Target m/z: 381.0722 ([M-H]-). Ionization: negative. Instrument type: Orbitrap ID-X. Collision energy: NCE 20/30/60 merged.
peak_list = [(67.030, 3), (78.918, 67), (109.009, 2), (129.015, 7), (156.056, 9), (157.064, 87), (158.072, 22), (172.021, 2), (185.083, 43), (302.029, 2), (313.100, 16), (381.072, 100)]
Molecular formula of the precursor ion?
C19H18BrN4-
What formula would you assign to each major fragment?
185.083 C10H9N4-, 158.072 C9H8N3-, 157.064 C9H7N3-, 156.056 C9H6N3-, 78.918 Br-
Which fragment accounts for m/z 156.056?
C9H6N3-
Assigned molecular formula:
C19H19BrN4
What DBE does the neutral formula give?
12
Please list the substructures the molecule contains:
secondary amine, benzene ring, pyridine, imidazole, aryl bromide
Title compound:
{[1-(3-bromophenyl)cyclopropyl]methyl}[(1H-imidazol-2-yl)(pyridin-3-yl)methyl]amine
Top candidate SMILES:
Brc1cccc(C2(CNC(c3cccnc3)c3ncc[nH]3)CC2)c1
